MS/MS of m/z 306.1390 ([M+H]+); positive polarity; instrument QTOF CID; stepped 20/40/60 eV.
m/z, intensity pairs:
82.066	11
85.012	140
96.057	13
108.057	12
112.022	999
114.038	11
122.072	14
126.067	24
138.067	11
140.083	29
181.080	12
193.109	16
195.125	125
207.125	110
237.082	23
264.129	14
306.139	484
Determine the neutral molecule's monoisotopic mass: 305.1310
Formula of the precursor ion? C14H20N5OS+
Which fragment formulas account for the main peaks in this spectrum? 207.125 C10H15N4O+, 195.125 C9H15N4O+, 112.022 C5H6NS+
What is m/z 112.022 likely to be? C5H6NS+
Which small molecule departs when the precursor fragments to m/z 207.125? C4H5NS
Molecular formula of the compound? C14H19N5OS
Hydrogen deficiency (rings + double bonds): 8
Which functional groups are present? amide; tertiary amine; pyrrolidine; pyrazole; thiazole
Assigned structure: CC(=O)Nc1ccn(C2CCN(Cc3scnc3C)C2)n1
